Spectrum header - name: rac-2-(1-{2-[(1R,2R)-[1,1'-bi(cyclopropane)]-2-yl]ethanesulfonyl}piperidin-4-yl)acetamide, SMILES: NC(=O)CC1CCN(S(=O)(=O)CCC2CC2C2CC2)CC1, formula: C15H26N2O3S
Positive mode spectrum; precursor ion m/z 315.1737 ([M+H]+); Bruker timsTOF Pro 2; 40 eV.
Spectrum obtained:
dominant, > 30 % | 67.054 [C5H7+]; 81.070 [C6H9+]; 82.065 [C5H8N+]; 109.101 [C8H13+]; 126.091 [C7H12NO+]; 150.059 [C5H12NO2S+]
intermediate, 5–30 % | 65.039 [C5H5+]; 79.054 [C6H7+]; 83.049 [C5H7O+]; 93.070 [C7H9+]; 105.070; 107.086 [C8H11+]; 143.118 [C7H15N2O+]; 164.143; 192.105 [C8H18NO2S+]; 223.181
